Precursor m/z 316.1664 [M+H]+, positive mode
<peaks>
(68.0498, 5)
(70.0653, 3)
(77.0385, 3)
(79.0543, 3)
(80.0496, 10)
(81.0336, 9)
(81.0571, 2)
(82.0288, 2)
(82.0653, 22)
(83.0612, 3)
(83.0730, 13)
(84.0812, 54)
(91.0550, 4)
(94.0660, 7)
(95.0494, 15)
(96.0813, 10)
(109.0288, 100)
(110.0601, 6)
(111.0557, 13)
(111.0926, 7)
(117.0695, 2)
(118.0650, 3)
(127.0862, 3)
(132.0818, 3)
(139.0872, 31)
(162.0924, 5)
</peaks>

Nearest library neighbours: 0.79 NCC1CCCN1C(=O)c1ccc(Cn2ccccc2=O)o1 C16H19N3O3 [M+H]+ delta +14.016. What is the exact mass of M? 315.1583. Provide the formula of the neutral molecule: C17H21N3O3. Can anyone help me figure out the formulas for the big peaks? 139.0872 C7H11N2O+; 111.0557 C5H7N2O+; 109.0288 C6H5O2+; 95.0494 C6H7O+; 84.0812 C5H10N+; 83.0730 C5H9N+; 82.0653 C5H8N+; 80.0496 C5H6N+. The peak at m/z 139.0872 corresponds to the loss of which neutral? C10H11NO2. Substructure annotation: amide, secondary amine, pyridine, piperidine, furan. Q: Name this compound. 1-({5-[3-(methylamino)piperidine-1-carbonyl]furan-2-yl}methyl)-1,2-dihydropyridin-2-one. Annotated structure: CNC1CCCN(C(=O)c2ccc(Cn3ccccc3=O)o2)C1. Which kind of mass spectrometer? Bruker timsTOF Pro 2. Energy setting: 60 eV. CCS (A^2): 169.9.
